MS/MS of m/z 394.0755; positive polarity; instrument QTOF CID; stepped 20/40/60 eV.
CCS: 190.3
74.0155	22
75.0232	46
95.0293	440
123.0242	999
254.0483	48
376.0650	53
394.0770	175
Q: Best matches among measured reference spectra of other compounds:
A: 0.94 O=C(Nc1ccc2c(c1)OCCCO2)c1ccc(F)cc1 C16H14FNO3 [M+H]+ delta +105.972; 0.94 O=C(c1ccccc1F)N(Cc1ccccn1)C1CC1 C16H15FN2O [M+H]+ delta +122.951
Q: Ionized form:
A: [M+H]+
Q: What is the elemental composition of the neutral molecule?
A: C21H13ClFN3O2
Q: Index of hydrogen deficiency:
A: 16
Q: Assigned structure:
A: O=C(Nc1ccc(Cl)cc1-c1nc2ccccc2nc1O)c1ccccc1F
Q: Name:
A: N-[4-chloro-2-(3-hydroxyquinoxalin-2-yl)phenyl]-2-fluorobenzamide
